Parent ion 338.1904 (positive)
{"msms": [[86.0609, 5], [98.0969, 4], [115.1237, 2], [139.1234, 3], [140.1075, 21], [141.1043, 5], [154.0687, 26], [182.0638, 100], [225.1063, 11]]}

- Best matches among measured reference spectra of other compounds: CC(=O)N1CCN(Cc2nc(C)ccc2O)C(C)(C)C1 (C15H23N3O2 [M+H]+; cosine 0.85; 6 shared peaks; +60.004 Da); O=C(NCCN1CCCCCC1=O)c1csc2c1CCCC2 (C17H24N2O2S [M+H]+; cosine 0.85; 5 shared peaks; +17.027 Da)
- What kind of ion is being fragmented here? [M+H]+
- What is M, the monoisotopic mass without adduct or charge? 337.1824
- Which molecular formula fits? C17H27N3O2S
- What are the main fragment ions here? 182.0638 C9H12NOS+, 154.0687 C8H12NS+, 140.1075 C8H14NO+
- Proposed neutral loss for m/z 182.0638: C8H16N2O
- Substructures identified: amide, piperazine, thiazole
- Compound: 1-(4-acetyl-2,2-dimethylpiperazin-1-yl)-2-[5-methyl-4-(propan-2-yl)-1,3-thiazol-2-yl]ethan-1-one
- Canonical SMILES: CC(=O)N1CCN(C(=O)Cc2nc(C(C)C)c(C)s2)C(C)(C)C1
- Instrument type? Bruker timsTOF Pro 2
- Which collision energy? 40 eV
- Collision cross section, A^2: 186.0
